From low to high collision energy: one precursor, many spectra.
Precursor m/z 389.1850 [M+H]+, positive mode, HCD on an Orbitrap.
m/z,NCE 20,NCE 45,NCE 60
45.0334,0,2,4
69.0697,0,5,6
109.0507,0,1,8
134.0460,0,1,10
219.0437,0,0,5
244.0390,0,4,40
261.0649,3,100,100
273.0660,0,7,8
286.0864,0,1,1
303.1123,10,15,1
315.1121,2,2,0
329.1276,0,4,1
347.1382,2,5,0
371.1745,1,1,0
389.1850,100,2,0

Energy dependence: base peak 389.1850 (C19H26ClN6O+) at low CE -> 261.0649 (C11H10ClN6+) at high CE.
1. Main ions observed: 303.1123 C14H16ClN6+; 261.0649 C11H10ClN6+; 244.0390 C11H7ClN5+
2. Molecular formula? C19H25ClN6O
3. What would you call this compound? purvalanol A
4. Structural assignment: CC(C)C(CO)Nc1nc(Nc2cccc(Cl)c2)c2ncn(C(C)C)c2n1
